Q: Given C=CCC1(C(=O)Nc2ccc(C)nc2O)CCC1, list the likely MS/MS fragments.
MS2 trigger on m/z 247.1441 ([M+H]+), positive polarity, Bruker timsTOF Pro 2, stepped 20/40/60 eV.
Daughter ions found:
67.0550 15
77.0393 5
79.0550 3
91.0548 4
93.0705 10
95.0861 100
107.0610 4
124.0639 2
125.0714 9
135.0559 5
201.1030 3
229.1340 27
247.1445 6
CCS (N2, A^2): 157.6
